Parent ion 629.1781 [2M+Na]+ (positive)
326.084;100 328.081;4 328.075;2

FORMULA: C13H18FNO4S
INSTRUMENT: Bruker timsTOF Pro 2
COLLISION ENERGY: 20 eV
CCS: 234.2
